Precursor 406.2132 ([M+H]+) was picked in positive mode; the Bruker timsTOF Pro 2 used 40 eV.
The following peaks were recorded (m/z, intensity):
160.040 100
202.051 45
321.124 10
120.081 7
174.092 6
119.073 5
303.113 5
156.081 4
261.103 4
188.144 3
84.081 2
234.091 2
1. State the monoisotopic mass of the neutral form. 405.2052
2. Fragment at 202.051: C11H8NO3+
3. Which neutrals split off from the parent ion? C5H11N (piperidine) to 321.124
4. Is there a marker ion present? 84.081 = tetrahydropyridinium (piperidine type)
5. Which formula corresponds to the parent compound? C24H27N3O3
6. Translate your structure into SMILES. O=C(CCN1C(=O)c2ccccc2C1=O)NCc1ccc(CN2CCCCC2)cc1
7. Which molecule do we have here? 3-(1,3-dioxo-2,3-dihydro-1H-isoindol-2-yl)-N-({4-[(piperidin-1-yl)methyl]phenyl}methyl)propanamide
